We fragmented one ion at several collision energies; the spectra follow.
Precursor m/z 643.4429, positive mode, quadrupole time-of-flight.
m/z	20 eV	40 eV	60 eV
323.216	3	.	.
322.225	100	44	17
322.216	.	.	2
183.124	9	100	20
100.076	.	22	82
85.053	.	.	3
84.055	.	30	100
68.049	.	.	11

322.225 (C16H28N5O2+) rules the low-energy spectrum, and 84.055 (C3H6N3+) rules the high-energy one.
Adduct:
[2M+H]+
Peak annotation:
322.225 C16H28N5O2+, 183.124 C8H15N4O+, 100.076 C5H10NO+, 84.055 C3H6N3+, 68.049 C4H6N+
From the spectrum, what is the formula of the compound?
C16H27N5O2
Deduced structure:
COC1CC(c2nncn2C)N(C(=O)NC(C)C2CCCC2)C1
Structure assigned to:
(2S,4R)-N-[(1S)-1-cyclopentylethyl]-4-methoxy-2-(4-methyl-4H-1,2,4-triazol-3-yl)pyrrolidine-1-carboxamide
